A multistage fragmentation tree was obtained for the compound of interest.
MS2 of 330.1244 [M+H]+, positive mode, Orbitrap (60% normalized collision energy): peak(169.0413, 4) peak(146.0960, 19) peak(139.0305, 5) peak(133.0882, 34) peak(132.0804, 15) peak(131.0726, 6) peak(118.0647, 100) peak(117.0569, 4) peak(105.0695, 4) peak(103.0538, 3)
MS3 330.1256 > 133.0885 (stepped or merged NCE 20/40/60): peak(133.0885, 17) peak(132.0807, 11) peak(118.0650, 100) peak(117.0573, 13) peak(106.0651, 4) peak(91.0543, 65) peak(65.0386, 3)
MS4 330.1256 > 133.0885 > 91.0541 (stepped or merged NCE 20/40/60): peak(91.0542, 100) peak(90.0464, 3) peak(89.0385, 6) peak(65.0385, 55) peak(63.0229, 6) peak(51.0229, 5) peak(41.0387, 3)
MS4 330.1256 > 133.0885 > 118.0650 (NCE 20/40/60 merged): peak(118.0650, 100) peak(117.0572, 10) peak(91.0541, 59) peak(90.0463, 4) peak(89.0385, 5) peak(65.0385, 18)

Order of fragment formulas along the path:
C19H21ClNO2+ -(C10H10ClO2)-> C9H11N+ -(C2H4N)-> C7H7+
C19H21ClNO2+ -(C10H10ClO2)-> C9H11N+ -(CH3)-> C8H8N+
- Formula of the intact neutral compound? C19H20ClNO2
- SMILES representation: c1(C)cc(OCC(=O)N2c3ccccc3CC2C)cc(C)c1Cl
